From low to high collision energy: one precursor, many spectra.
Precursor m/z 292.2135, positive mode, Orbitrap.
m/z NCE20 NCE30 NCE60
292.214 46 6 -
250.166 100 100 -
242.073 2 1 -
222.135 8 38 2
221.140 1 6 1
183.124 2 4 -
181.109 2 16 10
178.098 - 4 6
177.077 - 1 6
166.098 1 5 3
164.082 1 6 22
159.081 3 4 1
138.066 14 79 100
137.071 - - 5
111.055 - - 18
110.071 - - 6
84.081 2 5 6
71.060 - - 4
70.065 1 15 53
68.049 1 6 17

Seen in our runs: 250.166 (C12H20N5O+) tops the low-energy scan, 138.066 (C6H8N3O+) tops the high-energy scan.
1. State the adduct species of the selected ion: [M+H]+
2. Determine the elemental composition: C15H25N5O
3. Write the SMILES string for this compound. n1cnc(N2CCN(C3CCNC3)CC2)cc1OC(C)C
